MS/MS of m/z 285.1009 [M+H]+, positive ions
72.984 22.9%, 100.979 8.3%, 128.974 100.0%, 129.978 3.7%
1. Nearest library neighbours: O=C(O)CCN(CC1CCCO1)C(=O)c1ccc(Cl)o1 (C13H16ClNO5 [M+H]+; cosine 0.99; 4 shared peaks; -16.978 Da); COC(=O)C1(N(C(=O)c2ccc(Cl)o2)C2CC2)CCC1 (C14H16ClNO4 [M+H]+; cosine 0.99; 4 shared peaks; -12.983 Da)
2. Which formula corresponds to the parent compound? C13H17ClN2O3
3. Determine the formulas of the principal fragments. 128.974 C5H2ClO2+, 100.979 C4H2ClO+, 72.984 C3H2Cl+
4. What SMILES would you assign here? NC(=O)CCC1CCCN(C(=O)c2ccc(Cl)o2)C1
5. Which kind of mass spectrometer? Bruker timsTOF Pro 2
6. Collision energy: 60 eV
7. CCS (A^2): 159.8
